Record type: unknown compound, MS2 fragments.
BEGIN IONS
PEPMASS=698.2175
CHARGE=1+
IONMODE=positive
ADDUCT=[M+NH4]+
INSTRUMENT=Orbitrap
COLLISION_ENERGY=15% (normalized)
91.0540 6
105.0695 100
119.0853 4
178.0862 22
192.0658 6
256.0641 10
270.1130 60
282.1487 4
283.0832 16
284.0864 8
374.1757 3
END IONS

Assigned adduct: [M+NH4]+. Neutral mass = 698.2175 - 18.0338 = 680.1837 Da.
Against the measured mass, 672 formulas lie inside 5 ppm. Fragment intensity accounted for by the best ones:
C23H34Cl2N10O10 0.0 ppm, 100%
C26H29FN8O13 -0.2 ppm, 100%
C34H36N2O9S2 -3.7 ppm, 100%
Coverage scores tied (C34H36N2O9S2, C23H34Cl2N10O10); formula set to C34H36N2O9S2 (-3.7 ppm, RDBE 18).
Explaining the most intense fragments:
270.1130 C16H16NO3+, loss of C18H24N2O6S2
256.0641 C11H14NO4S+, loss of C23H26N2O5S
178.0862 C10H12NO2+, loss of C24H28N2O7S2
105.0695 C8H9+, loss of C26H31N3O9S2
91.0540 C7H7+, loss of C27H33N3O9S2; benzyl/tropylium
The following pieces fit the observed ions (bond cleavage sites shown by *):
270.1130 *N(*)c1ccc(OCc2ccc(C)cc2)c(C(=O)OC)c1
256.0641 *Cc1ccc(N(CC(=O)OC)S(C)(=O)=O)cc1
178.0862 *Cc1ccc(N(*)CC(=O)OC)cc1
105.0695 *Cc1ccc(C)cc1
Thus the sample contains PTP1B-IN-2 (C34H36N2O9S2), drawn as COC(=O)CN(c1ccc(CN(c2ccc(OCc3ccc(C)cc3)c(C(=O)OC)c2)S(=O)(=O)Cc2ccccc2)cc1)S(C)(=O)=O.
